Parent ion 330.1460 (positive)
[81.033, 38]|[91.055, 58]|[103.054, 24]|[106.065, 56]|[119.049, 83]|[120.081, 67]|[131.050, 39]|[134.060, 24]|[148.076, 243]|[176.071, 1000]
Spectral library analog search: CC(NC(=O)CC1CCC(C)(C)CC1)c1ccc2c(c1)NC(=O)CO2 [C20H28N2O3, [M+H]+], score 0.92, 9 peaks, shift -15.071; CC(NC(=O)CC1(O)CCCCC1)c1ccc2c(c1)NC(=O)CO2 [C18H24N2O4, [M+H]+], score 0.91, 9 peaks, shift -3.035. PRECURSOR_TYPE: [M+H]+. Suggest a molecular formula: C17H19N3O4. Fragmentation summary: 176.071 C10H10NO2+, 148.076 C9H10NO+, 119.049 C8H7O+. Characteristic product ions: 91.055 = benzyl/tropylium. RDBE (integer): 10. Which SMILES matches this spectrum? O1CC(=O)Nc2cc(C(C)NC(=O)N(C)Cc3ccco3)ccc21. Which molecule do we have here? 3-[(furan-2-yl)methyl]-3-methyl-1-[1-(3-oxo-3,4-dihydro-2H-1,4-benzoxazin-6-yl)ethyl]urea. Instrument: Bruker timsTOF Pro 2. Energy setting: 40 eV.
